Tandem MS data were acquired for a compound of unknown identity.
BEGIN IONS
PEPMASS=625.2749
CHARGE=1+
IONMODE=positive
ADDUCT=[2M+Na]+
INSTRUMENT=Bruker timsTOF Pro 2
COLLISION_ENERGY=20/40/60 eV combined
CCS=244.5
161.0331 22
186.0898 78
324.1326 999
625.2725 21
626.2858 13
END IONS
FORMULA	C16H19N3O3
SMILES	Cc1nc(NC(=O)N(Cc2cccc(O)c2)C2CC2)oc1C
